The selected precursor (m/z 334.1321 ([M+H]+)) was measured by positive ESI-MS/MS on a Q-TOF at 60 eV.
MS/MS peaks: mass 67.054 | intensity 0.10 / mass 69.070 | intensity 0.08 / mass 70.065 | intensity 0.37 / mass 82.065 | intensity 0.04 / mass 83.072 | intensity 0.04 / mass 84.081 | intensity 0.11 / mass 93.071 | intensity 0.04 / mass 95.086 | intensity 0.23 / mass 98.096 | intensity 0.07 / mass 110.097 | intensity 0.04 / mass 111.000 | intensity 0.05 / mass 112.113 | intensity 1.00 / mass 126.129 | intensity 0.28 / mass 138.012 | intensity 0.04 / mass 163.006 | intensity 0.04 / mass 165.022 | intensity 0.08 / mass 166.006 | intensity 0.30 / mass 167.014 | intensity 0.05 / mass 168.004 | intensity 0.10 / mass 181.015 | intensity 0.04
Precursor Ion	C17H21ClN3O2+
Diagnostic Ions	84.081 = tetrahydropyridinium (piperidine type)
Formula	C17H20ClN3O2
Rdbe	9
Smiles	CC1CCCC(C)N1C(=O)Cn1cnc2ccc(Cl)cc2c1=O
